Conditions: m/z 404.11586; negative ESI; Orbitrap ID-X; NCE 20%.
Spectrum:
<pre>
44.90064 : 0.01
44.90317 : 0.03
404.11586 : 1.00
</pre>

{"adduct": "[M-H]-", "neutral_mass": "405.1244", "formula": "C23H20ClN3O2"}
